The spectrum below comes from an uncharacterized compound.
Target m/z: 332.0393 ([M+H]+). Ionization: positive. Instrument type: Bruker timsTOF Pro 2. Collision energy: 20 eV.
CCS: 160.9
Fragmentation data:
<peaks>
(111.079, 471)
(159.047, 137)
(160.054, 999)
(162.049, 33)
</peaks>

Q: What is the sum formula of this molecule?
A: C13H15Cl2N3OS
Q: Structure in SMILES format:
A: Cc1nnc(CS(=O)C(C)c2ccc(Cl)c(Cl)c2)n1C
Q: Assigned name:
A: 3-{[1-(3,4-dichlorophenyl)ethanesulfinyl]methyl}-4,5-dimethyl-4H-1,2,4-triazole
